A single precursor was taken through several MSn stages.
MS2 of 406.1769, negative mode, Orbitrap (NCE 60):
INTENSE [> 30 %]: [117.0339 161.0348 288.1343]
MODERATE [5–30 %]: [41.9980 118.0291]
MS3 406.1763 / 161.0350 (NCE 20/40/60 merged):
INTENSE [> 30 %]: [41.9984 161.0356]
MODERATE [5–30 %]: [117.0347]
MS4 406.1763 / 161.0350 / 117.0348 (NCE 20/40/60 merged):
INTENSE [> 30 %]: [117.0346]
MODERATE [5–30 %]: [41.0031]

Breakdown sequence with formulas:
C23H24N3O4-, minus C15H19NO2 gives C8H5N2O2-, minus N2O gives C8H5O-
What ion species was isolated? [M-H]-
Neutral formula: C23H25N3O4
Resolved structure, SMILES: O=C(Nc1ccccc1C(=O)NCCCN1CCOCC1)c1cc2ccccc2o1
